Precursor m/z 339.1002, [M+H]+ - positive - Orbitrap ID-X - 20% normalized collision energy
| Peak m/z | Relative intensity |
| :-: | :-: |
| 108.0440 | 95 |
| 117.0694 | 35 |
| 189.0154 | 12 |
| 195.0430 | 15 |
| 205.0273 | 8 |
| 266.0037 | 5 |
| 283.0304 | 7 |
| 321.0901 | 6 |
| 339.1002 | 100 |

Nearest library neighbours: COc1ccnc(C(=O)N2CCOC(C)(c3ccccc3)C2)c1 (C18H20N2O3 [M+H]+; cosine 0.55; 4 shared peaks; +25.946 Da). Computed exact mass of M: 338.0934. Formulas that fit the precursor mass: C18H15ClN4O (-1.5 ppm), C15H21ClF2O2S (+3.1 ppm), C10H21F2O8P (-3.8 ppm), C10H21F3N2O3S2 (-4.9 ppm); 48 CHNOPSFCl formulas within 5 ppm. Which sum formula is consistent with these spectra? C18H15ClN4O. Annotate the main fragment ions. 321.0901 C18H14ClN4+; 205.0273 C9H6ClN4+; 195.0430 C8H8ClN4+; 117.0694 C9H9+. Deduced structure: O=C(Nc1ccn(-c2ncccc2Cl)n1)C1CCc2ccccc21.
